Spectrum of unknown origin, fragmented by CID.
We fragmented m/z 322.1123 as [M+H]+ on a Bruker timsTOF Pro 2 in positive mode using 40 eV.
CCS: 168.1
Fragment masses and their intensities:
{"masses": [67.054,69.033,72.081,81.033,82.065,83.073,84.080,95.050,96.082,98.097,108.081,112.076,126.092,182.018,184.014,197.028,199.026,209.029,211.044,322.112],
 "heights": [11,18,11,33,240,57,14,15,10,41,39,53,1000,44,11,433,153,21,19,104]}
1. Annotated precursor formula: C16H18ClFN3O+
2. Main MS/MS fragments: 197.028 C9H7ClFN2+; 126.092 C7H12NO+; 112.076 C6H10NO+; 83.073 C5H9N+; 82.065 C5H8N+
3. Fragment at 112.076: C6H10NO+
4. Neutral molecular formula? C16H17ClFN3O
5. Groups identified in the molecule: lactam; aniline nitrogen; benzene ring; pyridine; aryl fluoride; aryl chloride
6. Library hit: 4-{[(6-chloro-8-fluoroquinolin-4-yl)amino]methyl}-1-methylpiperidin-2-one
7. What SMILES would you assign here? CN1CCC(CNc2ccnc3c(F)cc(Cl)cc23)CC1=O
